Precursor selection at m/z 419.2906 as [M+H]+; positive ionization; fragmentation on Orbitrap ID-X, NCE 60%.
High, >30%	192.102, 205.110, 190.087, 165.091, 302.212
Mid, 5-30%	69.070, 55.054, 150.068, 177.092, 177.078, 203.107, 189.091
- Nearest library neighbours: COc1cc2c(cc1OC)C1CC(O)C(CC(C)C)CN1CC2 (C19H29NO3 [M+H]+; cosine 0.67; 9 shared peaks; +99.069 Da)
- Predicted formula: C24H38N2O4
- SMILES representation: COc1cc2c(cc1OC)C1CC(OC(=O)C(N)C(C)C)C(CC(C)C)CN1CC2
- What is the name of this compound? Valbenazine
